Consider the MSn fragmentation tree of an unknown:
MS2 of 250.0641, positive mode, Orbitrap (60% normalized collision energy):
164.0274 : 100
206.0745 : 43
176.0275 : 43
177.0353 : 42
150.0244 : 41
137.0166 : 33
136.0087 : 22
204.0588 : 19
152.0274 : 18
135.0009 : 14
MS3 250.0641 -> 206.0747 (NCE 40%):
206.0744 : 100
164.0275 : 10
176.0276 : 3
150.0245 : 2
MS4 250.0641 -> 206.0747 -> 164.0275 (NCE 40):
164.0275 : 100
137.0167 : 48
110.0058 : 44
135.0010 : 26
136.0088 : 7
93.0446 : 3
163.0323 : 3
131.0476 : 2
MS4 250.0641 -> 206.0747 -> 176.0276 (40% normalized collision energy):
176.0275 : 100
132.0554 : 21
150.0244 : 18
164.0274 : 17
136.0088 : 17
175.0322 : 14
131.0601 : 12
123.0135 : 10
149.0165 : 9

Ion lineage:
C11H12N3O2S+ -(CO2)-> C10H12N3S+ -(C3H6)-> C7H6N3S+
C11H12N3O2S+ -(CO2)-> C10H12N3S+ -(C2H6)-> C8H6N3S+
Q: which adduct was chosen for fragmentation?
[M+H]+
Give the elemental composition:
C11H11N3O2S
Substance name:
1-{thieno[2,3-d]pyrimidin-4-yl}pyrrolidine-2-carboxylic acid
Structure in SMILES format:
c12ncnc(N3CCCC3C(=O)O)c1ccs2
